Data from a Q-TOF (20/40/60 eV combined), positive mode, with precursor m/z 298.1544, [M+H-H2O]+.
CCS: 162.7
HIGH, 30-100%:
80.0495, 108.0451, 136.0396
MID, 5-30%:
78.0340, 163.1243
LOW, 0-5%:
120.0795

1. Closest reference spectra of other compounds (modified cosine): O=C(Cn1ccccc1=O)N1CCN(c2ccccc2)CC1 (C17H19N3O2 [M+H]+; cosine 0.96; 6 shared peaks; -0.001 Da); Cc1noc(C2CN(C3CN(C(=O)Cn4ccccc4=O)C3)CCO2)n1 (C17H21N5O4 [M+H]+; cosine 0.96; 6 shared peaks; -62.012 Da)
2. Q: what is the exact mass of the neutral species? 315.1558
3. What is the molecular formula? C15H20F3N3O
4. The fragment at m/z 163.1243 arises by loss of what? C5H4F3N
5. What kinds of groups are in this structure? tertiary amine, urea, benzene ring, pyrrolidine, trifluoromethyl
6. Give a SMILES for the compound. CC(NC(=O)NC1CCN(CC(F)(F)F)C1)c1ccccc1
